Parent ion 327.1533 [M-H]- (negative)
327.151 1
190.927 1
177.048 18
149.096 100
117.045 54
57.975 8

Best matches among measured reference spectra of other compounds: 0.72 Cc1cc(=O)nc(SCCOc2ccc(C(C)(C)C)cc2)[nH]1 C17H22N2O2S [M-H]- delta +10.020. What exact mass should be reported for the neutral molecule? 328.1609. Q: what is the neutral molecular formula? C19H24N2OS. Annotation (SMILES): CC(C)(C)c1ccc(OCCNC(=S)Nc2ccccc2)cc1. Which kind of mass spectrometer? Orbitrap ID-X. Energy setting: NCE 15.
